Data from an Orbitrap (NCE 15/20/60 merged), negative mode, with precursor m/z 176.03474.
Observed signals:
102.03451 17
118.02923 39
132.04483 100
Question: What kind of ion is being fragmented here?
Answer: [M-H]-
Question: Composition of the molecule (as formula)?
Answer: C9H7NO3
Question: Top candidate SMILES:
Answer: O=C(O)Cc1noc2ccccc12
